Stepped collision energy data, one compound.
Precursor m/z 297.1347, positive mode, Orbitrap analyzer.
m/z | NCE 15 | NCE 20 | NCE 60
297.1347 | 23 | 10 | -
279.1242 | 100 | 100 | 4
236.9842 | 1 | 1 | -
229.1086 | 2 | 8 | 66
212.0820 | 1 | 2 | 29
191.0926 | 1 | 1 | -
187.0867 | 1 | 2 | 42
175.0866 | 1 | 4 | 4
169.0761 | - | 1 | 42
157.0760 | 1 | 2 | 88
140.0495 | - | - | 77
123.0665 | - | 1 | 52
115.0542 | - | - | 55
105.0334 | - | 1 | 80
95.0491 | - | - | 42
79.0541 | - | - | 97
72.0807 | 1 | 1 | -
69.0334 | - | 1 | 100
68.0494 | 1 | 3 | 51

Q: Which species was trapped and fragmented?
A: [M+H]+
Q: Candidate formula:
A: C16H16N4O2
Q: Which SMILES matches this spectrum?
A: c1ccc(C(O)c2cnn(Cc3noc(C4CC4)n3)c2)cc1
